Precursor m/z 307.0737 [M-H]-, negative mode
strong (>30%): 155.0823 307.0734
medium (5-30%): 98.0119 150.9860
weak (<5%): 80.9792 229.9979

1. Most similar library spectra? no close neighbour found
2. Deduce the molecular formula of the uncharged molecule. C12H15F3N2O2S
3. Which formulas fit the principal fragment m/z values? 229.9979 C8H4F2N2O2S-; 155.0823 C7H11N2O2-; 98.0119 C3H2N2O2-
4. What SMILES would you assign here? CC(C)(C)C(NC(=O)c1cscc1C(F)(F)F)C(N)=O
5. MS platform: Bruker timsTOF Pro 2
6. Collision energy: 20 eV
7. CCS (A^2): 172.1
